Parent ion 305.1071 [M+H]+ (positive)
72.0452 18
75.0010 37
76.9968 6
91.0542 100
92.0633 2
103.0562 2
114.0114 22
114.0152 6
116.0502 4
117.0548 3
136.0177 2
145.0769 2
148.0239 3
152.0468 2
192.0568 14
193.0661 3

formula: C14H16N4O2S
smiles: CC(=O)NCCC(=O)Nc1nnc(Cc2ccccc2)s1
name: N-(5-benzyl-1,3,4-thiadiazol-2-yl)-3-acetamidopropanamide
instrument: Bruker timsTOF Pro 2
collision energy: 60 eV
ccs: 171.1
